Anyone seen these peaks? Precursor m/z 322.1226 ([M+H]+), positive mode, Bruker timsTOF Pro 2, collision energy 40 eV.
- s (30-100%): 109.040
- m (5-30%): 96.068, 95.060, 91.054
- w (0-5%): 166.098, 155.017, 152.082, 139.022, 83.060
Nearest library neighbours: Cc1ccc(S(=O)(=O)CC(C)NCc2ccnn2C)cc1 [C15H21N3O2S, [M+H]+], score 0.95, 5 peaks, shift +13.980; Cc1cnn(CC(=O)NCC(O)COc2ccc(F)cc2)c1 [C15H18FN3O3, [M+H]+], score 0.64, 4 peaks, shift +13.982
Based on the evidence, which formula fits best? C15H19N3O3S
Which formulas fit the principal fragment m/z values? 166.098 C8H12N3O+, 109.040 C5H5N2O+, 91.054 C7H7+
Inferred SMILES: Cc1ccc(S(=O)(=O)CC(C)NC(=O)c2ccnn2C)cc1
So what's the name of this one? 1-methyl-N-[1-(4-methylbenzenesulfonyl)propan-2-yl]-1H-pyrazole-5-carboxamide
